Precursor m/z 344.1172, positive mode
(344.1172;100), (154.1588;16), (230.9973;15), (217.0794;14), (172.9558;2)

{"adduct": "[M+H]+", "neutral_mass": "343.1106", "formula": "C17H23Cl2NO2", "fragments": "230.9973 C10H9Cl2O2+, 154.1588 C10H20N+", "smiles": "CC(CN1C(C)CCCC1C)OC(=O)c1ccc(Cl)cc1Cl", "instrument": "Orbitrap ID-X", "collision_energy": "20% (normalized)"}
